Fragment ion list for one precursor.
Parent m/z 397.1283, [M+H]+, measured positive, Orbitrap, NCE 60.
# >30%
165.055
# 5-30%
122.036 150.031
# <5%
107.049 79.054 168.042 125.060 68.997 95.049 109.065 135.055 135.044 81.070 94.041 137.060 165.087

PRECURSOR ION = C22H21O7+
FRAGMENTS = 165.055 C9H9O3+; 150.031 C8H6O3+; 122.036 C7H6O2+; 107.049 C7H7O+; 79.054 C6H7+
FORMULA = C22H20O7
CLASS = Organoheterocyclic compounds / Azaphilones
NP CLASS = Polyketides > Chromanes
GROUPS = ester, ketone, phenol, methoxy, benzene ring
SMILES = CC=CC1=CC2=CC(=O)C(C)(OC(=O)c3c(C)cc(O)cc3OC)C(=O)C2=CO1
NAME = [7-methyl-6,8-dioxo-3-[(E)-prop-1-enyl]isochromen-7-yl] 4-hydroxy-2-methoxy-6-methylbenzoate
REPORTED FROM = Talaromyces radicus, Aspergillus falconensis
